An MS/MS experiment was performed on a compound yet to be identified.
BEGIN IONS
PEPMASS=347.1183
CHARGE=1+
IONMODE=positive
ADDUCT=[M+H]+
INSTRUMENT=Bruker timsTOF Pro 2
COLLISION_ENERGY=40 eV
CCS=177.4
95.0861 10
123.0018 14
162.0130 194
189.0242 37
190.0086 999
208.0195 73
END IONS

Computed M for [M+H]+: 347.1183 - 1.0073 = 346.1110
89 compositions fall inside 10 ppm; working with C16H18N4O3S (+3.1 ppm; RDBE 10).
Assign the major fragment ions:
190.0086 C8H4N3OS+, loss of C8H15NO2
189.0242 C8H5N4S+, loss of C8H14O3
162.0130 C7H4N3S+, loss of C9H15NO3
Substructures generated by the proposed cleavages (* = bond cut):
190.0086 *C(=O)c1csc(-c2ncccn2)n1
162.0130 *c1csc(-c2ncccn2)n1
Final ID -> O=C(O)CCC1CCCCN1C(=O)c1csc(-c2ncccn2)n1 | C16H18N4O3S
